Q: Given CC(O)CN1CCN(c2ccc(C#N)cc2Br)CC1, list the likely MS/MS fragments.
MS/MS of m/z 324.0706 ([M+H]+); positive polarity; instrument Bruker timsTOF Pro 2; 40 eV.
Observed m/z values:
{"mz_array": [84.0813, 98.0973, 143.0610, 144.0684, 155.0613, 198.1035, 206.9561, 222.9872, 234.9874, 247.9826, 263.0063, 306.0602], "intensity_array": [92, 232, 290, 212, 100, 168, 999, 537, 533, 89, 604, 182]}
